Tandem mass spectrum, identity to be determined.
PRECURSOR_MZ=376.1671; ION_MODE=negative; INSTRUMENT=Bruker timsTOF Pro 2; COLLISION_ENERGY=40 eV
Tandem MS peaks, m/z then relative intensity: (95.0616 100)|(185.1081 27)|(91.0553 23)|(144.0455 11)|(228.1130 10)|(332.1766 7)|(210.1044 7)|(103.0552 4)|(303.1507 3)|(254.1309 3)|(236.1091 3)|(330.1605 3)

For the [M-H]- case the neutral comes to 376.1671 + 1.0073 = 377.1744 Da.
74 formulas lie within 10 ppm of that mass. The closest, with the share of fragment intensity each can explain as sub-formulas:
C22H23N3O3 +1.2 ppm, 100%
C19H24FN3O4 -1.9 ppm, 100%
C12H21F2N9O3 +2.2 ppm, 100%
C16H24N7O2P +3.9 ppm, 100%
Rather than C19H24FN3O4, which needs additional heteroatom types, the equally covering C22H23N3O3 is selected (+1.2 ppm, RDBE 13).
Fragment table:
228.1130 C13H14N3O-, loss of C9H8O2
185.1081 C12H13N2-, loss of C10H9NO3
144.0455 C9H6NO-, loss of C13H16N2O2
95.0616 C5H7N2-, loss of C17H15NO3
91.0553 C7H7-, loss of C15H15N3O3
Fragment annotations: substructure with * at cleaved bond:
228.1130 *NC(=O)c1cccc(Cn2nc(C)cc2C)c1
185.1081 *c1cccc(Cn2nc(C)cc2C)c1
95.0616 *n1nc(C)cc1C
91.0553 *Cc1ccccc1
Everything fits c1(Cn2nc(C)cc2C)cccc(C(=O)NC(Cc2ccccc2)C(=O)O)c1, a C22H23N3O3 molecule.
